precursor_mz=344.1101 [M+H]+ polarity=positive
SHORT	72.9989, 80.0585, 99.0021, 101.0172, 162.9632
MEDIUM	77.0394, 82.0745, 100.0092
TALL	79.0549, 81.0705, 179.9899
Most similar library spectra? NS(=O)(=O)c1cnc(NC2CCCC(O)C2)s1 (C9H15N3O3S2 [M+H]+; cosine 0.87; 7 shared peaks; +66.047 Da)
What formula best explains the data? C14H21N3O3S2
Assign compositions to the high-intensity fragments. 100.0092 C3H4N2S+, 81.0705 C6H9+, 79.0549 C6H7+, 77.0394 C6H5+
Equivalents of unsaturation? 6
Annotated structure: CC(C)(C)NS(=O)(=O)c1cnc(NC(=O)C2(C)C=CCC2)s1
MS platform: Bruker timsTOF Pro 2
Collision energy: 60 eV
CCS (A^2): 185.2
